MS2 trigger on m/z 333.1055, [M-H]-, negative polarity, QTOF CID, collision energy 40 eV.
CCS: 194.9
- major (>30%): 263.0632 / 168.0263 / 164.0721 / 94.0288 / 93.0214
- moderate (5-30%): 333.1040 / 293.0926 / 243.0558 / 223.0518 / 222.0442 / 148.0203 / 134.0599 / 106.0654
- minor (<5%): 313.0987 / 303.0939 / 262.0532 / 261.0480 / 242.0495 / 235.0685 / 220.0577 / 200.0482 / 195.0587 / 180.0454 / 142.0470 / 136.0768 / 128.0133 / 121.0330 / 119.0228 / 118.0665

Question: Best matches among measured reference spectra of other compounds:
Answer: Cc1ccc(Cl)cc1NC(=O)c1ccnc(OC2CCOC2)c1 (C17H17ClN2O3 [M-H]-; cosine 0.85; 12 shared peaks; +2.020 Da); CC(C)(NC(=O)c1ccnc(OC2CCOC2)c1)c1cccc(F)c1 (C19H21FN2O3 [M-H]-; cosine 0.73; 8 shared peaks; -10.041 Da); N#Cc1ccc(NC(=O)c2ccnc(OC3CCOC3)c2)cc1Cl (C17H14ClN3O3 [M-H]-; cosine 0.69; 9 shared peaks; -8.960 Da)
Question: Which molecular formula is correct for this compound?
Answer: C17H16F2N2O3
Question: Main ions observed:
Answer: 293.0926 C17H13N2O3-; 223.0518 C13H7N2O2-; 168.0263 C8H4F2NO-; 164.0721 C9H10NO2-; 148.0203 C8H3FNO-; 134.0599 C8H8NO-; 94.0288 C5H4NO-; 93.0214 C5H3NO-
Question: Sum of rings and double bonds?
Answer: 10
Question: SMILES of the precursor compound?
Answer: O=C(Nc1cccc(C(F)F)c1)c1ccnc(OC2CCOC2)c1
